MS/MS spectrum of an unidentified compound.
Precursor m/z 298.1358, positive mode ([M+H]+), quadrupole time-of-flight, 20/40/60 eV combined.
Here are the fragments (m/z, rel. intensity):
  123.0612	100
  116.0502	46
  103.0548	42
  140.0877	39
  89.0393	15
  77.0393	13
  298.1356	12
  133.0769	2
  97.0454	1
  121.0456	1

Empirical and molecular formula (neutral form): C17H16FN3O
Functional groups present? nitrile; urea; benzene ring; aryl fluoride
Output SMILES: N#Cc1ccc(CNC(=O)NCCc2cccc(F)c2)cc1
Compound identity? 1-[(4-cyanophenyl)methyl]-3-[2-(3-fluorophenyl)ethyl]urea
